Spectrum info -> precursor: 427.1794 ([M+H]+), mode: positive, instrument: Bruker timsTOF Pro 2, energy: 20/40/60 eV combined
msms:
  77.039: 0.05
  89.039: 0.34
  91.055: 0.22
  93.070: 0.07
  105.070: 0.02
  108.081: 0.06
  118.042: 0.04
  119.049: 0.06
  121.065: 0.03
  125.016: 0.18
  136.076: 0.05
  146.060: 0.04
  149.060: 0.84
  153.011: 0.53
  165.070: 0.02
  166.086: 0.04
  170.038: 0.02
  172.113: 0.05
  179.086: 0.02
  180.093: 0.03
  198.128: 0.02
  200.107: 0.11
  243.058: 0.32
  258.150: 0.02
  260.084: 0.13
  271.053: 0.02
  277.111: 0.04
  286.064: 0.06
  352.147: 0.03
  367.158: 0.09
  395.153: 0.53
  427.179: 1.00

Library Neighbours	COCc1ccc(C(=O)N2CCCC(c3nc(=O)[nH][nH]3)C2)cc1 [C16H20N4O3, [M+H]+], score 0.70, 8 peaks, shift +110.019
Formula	C24H27ClN2O3
Fragments	395.153 C23H24ClN2O2+, 153.011 C8H6ClO+, 149.060 C9H9O2+
Diagnostic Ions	125.016 = chlorobenzyl, 91.055 = benzyl/tropylium
Groups	amide, methoxy, benzene ring, pyrrolidine, aryl chloride
Smiles	COCc1ccc(C(=O)N2CCC3(CC(NC(=O)c4ccc(C)c(Cl)c4)C3)C2)cc1
